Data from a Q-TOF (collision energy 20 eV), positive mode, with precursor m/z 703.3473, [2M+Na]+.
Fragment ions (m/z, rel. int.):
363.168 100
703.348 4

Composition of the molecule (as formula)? C20H24N2O3
